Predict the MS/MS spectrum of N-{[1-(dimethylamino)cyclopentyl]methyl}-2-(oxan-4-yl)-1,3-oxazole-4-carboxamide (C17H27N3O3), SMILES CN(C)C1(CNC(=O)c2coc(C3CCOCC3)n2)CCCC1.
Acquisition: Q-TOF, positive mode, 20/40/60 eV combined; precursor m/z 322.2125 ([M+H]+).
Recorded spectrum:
above 30% of base peak | 180.067 [C9H10NO3+],197.093 [C9H13N2O3+],277.155 [C15H21N2O3+],322.213 [C17H28N3O3+]
5-30% | 79.055 [C6H7+],81.071 [C6H9+],150.056 [C8H8NO2+],152.072 [C8H10NO2+],198.084
below 5% | 94.066 [C6H8N+],122.061 [C7H8NO+],124.077 [C7H10NO+]
